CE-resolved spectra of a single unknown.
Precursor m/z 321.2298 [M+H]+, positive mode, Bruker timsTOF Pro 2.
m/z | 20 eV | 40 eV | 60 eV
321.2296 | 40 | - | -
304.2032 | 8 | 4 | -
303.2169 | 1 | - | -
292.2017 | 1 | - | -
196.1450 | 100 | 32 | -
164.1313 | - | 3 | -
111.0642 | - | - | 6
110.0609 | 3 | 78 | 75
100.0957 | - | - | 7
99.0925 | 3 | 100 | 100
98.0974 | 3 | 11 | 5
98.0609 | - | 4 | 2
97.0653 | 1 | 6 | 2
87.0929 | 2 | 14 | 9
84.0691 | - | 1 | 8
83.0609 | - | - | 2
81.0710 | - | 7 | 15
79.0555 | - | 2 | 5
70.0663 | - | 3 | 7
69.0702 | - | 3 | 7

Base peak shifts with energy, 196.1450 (C10H18N3O+) first, then 99.0925 (C5H11N2+) at the top of the ramp.
FRAGMENTS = 196.1450 C10H18N3O+, 110.0609 C6H8NO+, 99.0925 C5H11N2+, 98.0974 C6H12N+, 87.0929 C4H11N2+, 81.0710 C6H9+
FORMULA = C17H28N4O2
NAME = 1-(1-{4-[(4,5-dimethyl-1,3-oxazol-2-yl)methyl]piperazine-1-carbonyl}cyclopentyl)methanamine
SMILES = Cc1nc(CN2CCN(C(=O)C3(CN)CCCC3)CC2)oc1C
